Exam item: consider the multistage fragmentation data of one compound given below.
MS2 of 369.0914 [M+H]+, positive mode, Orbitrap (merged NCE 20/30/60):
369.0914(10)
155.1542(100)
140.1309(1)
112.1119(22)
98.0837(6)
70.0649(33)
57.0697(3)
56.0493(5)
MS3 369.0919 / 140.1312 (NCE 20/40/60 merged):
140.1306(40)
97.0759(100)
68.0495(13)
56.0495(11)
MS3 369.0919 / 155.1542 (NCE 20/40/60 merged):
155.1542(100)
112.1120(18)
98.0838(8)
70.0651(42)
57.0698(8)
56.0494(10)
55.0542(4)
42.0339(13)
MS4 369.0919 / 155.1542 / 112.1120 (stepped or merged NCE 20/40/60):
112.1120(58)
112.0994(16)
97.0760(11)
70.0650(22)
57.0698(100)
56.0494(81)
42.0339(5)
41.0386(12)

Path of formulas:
C15H22BrN4O2+, minus C7H6BrN2O2 gives C8H16N2+
C15H22BrN4O2+, minus C6H3BrN2O2 gives C9H19N2+, minus C2H5N gives C7H14N+
1. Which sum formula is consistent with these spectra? C15H21BrN4O2
2. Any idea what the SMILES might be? c1(Br)ccc(-c2nnc(CN3CCN(CC(C)C)CC3)o2)o1
